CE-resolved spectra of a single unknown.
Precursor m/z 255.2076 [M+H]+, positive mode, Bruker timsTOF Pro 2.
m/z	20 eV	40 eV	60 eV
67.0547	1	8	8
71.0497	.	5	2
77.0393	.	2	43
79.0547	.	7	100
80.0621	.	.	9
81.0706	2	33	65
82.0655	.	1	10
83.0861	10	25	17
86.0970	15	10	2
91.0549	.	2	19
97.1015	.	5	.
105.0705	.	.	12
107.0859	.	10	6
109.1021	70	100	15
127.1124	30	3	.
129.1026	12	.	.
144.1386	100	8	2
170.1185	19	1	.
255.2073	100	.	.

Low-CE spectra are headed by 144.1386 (C8H18NO+); high-CE spectra are headed by 79.0547 (C6H7+).
{"formula": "C14H26N2O2", "smiles": "CC(C)C1OCCC1CNC(=O)NCC1CC1C"}
